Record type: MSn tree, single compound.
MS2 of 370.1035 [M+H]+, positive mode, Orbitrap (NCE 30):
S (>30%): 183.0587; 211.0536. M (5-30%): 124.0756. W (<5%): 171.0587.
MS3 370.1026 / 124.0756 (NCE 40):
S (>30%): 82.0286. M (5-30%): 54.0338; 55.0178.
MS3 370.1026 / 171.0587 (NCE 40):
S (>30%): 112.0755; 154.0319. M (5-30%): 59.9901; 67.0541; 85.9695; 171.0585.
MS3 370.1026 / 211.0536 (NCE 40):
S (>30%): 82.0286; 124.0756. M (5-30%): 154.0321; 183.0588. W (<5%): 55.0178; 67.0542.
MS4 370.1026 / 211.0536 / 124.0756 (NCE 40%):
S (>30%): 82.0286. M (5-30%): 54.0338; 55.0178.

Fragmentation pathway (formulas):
C16H18F2N3O3S+, minus C9H8F2N2O2S gives C7H10NO+
C16H18F2N3O3S+, minus C9H7F2NO2 gives C7H11N2OS+
C16H18F2N3O3S+, minus C7H7F2NO gives C9H11N2O2S+, minus C2HNOS gives C7H10NO+
formula: C16H17F2N3O3S
smiles: O(c1ccc(NC(=O)CSc2nc(CCC)cc(=O)[nH]2)cc1)C(F)F
name: MMP-9-IN-1
